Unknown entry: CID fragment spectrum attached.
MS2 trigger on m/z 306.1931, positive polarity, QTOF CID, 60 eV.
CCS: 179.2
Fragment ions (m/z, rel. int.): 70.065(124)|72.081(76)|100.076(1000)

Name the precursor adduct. [M+H]+
neutral_monoisotopic_mass: 305.1852
Ion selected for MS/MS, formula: C15H24N5O2+
For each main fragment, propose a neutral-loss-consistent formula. 100.076 C5H10NO+, 72.081 C4H10N+, 70.065 C4H8N+
Peak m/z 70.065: C4H8N+
From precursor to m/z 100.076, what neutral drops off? C10H14N4O
Any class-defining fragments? 100.076 = methylene-morpholinium
What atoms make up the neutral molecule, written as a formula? C15H23N5O2
Calculate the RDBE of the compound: 7
Annotated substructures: amide, tertiary amine, aniline nitrogen, piperazine, morpholine, pyrimidine
Library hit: 1-[4-(4-methylpyrimidin-2-yl)piperazin-1-yl]-2-(morpholin-4-yl)ethan-1-one
Which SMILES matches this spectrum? Cc1ccnc(N2CCN(C(=O)CN3CCOCC3)CC2)n1
